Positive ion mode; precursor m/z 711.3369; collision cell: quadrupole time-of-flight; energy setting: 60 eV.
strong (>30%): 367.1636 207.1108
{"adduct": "[2M+Na]+", "formula": "C19H24N2O4", "fragments": "367.1636 C19H24N2NaO4+, 207.1108 C9H16N2NaO2+", "smiles": "CC(NC(=O)C1CCCC1)C(=O)NC1CC(C(=O)O)c2ccccc21"}
